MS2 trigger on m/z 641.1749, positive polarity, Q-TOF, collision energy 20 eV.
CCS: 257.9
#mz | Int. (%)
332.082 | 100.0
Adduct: [2M+Na]+
Formula: C14H13F2N3O3
